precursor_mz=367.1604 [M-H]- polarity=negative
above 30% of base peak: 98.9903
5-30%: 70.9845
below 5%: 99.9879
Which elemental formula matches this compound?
C20H24N4OS
Any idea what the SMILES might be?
C1C2CC3CC1CC(C2)N(C(=O)c1ccc(CSc2nnc[nH]2)cc1)C3
Instrument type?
Bruker timsTOF Pro 2
Which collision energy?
60 eV
CCS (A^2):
186.3
